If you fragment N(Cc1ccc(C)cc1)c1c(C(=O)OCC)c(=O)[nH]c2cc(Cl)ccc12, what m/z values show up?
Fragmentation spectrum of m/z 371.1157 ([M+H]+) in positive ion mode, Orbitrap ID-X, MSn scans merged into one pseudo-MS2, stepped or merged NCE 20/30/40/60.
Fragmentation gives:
Major [>30%]	105.070 [C8H9+], 325.074 [C18H14ClN2O2+]
Moderate [5-30%]	51.023, 77.038 [C6H5+], 79.054 [C6H7+], 95.049, 103.054 [C8H7+]
Minor [<5%]	53.039, 65.039, 251.022 [C11H8ClN2O3+], 267.053 [C12H12ClN2O3+], 371.116 [C20H20ClN2O3+]
